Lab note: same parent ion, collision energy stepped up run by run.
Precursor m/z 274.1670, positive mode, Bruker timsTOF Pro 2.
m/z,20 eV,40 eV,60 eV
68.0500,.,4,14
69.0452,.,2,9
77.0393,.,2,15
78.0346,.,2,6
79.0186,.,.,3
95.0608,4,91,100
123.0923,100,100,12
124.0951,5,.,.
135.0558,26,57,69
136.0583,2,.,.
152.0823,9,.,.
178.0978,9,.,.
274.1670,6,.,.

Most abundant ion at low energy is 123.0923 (C7H11N2+); at high energy it is 95.0608 (C5H7N2+).
{"adduct": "[M+H]+", "fragments": "135.0558 C7H7N2O+; 123.0923 C7H11N2+; 95.0608 C5H7N2+", "formula": "C14H19N5O", "smiles": "CCn1cc(C(C)NC(=O)c2cc3n(n2)CCC3)cn1"}
